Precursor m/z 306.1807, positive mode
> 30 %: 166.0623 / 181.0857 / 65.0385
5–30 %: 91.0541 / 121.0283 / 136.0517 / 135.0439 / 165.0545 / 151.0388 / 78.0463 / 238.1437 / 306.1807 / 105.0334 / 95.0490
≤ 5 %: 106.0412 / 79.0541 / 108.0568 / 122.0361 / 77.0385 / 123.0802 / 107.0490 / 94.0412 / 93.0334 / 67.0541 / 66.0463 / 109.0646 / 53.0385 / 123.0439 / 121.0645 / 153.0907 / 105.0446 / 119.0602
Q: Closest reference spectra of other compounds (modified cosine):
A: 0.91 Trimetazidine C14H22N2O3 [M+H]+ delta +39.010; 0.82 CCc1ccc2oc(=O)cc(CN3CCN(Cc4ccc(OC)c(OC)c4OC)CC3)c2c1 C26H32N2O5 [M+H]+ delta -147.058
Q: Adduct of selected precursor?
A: [M+H]+
Q: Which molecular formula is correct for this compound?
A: C16H23N3O3
Q: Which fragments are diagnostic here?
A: 91.0541 = benzyl/tropylium
Q: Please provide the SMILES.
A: COc1ccc(CNCCCn2ccnc2)c(OC)c1OC
Q: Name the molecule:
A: 3-(1H-imidazol-1-yl)-N-(2,3,4-trimethoxybenzyl)-1-propanamine
Q: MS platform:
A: Orbitrap ID-X, MSn scans merged into one pseudo-MS2
Q: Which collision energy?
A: NCE 20/30/40/60 merged
